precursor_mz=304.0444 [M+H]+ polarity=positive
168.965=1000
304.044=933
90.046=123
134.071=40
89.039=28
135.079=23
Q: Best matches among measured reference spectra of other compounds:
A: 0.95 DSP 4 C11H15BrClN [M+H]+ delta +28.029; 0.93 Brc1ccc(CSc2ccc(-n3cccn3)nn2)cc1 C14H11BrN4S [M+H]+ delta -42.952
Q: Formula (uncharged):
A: C14H14BrN3
Q: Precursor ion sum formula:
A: C14H15BrN3+
Q: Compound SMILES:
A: C1CC1c1nccc(NCc2cccc(Br)c2)n1
Q: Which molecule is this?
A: N-[(3-bromophenyl)methyl]-2-cyclopropylpyrimidin-4-amine
Q: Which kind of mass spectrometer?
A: Orbitrap ID-X
Q: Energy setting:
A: NCE 20/45/60 merged
